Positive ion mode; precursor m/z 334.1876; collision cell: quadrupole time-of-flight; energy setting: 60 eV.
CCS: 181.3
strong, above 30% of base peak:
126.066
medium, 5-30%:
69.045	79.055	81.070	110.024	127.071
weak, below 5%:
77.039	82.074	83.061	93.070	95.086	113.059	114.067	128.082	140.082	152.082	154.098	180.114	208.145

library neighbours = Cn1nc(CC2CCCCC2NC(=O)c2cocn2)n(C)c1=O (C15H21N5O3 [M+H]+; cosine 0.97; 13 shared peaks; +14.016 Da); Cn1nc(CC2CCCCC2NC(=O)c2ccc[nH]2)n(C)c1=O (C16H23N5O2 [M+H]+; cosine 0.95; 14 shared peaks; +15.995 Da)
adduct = [M+H]+
formula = C16H23N5O3
precursor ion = C16H24N5O3+
smiles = Cc1conc1C(=O)NC1CCCCC1Cc1nn(C)c(=O)n1C
